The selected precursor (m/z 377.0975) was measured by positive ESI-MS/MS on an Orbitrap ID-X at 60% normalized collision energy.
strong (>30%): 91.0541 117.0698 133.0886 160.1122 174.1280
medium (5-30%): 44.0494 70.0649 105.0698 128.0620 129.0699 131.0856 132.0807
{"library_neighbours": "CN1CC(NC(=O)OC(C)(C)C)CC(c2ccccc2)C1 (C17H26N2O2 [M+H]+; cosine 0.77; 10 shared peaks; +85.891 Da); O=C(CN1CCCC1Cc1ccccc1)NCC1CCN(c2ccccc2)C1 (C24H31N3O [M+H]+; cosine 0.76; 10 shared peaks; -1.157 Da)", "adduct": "[M+H]+", "formula": "C17H21BrN4O", "precursor_ion": "C17H22BrN4O+", "fragments": "174.1280 C12H16N+; 160.1122 C11H14N+; 133.0886 C9H11N+; 131.0856 C10H11+; 128.0620 C10H8+; 117.0698 C9H9+; 91.0541 C7H7+; 44.0494 C2H6N+", "rdbe": "9", "smiles": "c1cccc(C2CC(Nc3cnn(C)c(=O)c3Br)CN(C)C2)c1"}
